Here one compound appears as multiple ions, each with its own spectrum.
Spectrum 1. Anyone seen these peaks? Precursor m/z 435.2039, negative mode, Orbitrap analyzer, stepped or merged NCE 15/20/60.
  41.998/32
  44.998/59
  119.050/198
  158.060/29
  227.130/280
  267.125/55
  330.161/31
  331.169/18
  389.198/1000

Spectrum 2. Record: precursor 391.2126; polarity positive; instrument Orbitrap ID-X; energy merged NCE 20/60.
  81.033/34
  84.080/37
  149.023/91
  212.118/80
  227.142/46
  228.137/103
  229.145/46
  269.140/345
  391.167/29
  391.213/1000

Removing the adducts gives 390.2057 from 435.2039 as [M+HCOO]-, 390.2053 from 391.2126 as [M+H]+.
formula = C23H26N4O2
fragments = from the [M+HCOO]- precursor, 389.198 C23H25N4O2-, 267.125 C15H15N4O-, 227.130 C13H15N4-, 119.050 C8H7O-, 41.998 CNO-
name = 3-(4-METHOXYPHENYL)-N-[4-(PIPERIDIN-1-YL)QUINAZOLIN-6-YL]PROPANAMIDE
smiles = COc1ccc(CCC(=O)Nc2ccc3ncnc(N4CCCCC4)c3c2)cc1
